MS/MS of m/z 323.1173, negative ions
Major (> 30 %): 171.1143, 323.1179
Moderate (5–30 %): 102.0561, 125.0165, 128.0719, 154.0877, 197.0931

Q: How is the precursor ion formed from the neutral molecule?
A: [M-H]-
Q: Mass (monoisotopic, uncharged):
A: 324.1241
Q: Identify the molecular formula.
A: C16H21ClN2O3
Q: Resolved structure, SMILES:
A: c1cc(Cl)cc(CC(=O)NC2CC(N(CC)CC(=O)O)C2)c1
Q: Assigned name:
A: 2-({3-[2-(3-chlorophenyl)acetamido]cyclobutyl}(ethyl)amino)acetic acid
Q: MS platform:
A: Bruker timsTOF Pro 2
Q: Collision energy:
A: 20 eV
Q: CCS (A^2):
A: 176.5
